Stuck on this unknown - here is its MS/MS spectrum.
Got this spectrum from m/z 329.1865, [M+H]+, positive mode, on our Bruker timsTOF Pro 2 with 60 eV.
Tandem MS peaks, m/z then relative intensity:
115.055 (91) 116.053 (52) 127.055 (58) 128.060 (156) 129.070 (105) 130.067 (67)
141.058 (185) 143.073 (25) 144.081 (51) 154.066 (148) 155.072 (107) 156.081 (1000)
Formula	C19H24N2O3
Groups	ester, methoxy, secondary amine, benzene ring, pyridine
Smiles	COC(=O)CC1(NCc2ccc3nc(C)ccc3c2)CCCOC1
Name	methyl 2-(3-{[(2-methylquinolin-6-yl)methyl]amino}oxan-3-yl)acetate
